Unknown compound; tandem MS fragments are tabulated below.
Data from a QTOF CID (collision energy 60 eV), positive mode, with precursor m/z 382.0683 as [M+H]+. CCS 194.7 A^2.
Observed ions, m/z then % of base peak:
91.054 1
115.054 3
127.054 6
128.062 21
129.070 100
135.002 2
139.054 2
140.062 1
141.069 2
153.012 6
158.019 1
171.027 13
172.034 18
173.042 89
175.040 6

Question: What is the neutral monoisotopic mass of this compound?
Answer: 381.0606
Question: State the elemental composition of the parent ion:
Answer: C19H16N3O2S2+
Question: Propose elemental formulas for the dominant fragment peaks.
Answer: 173.042 C11H9S+, 172.034 C11H8S+, 171.027 C11H7S+
Question: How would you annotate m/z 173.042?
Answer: C11H9S+
Question: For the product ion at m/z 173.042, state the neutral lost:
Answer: C8H7N3O2S
Question: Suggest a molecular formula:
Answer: C19H15N3O2S2
Question: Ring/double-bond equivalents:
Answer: 14
Question: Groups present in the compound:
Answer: amide, benzene ring, thiophene, pyrimidine
Question: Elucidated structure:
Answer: O=C(Cn1cnc2ccsc2c1=O)NC(c1ccccc1)c1cccs1
Question: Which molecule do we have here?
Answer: 2-{4-oxo-3H,4H-thieno[3,2-d]pyrimidin-3-yl}-N-[phenyl(thiophen-2-yl)methyl]acetamide
